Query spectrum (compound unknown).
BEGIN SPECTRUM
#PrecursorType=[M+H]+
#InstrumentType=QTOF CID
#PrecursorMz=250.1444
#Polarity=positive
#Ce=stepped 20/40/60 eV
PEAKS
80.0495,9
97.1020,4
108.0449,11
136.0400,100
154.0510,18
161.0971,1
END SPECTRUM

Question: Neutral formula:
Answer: C14H19NO3
Question: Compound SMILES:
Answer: Cc1ccc(C(=O)OCC2CCCCC2)c(=O)[nH]1
Question: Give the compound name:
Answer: cyclohexylmethyl 6-methyl-2-oxo-1,2-dihydropyridine-3-carboxylate
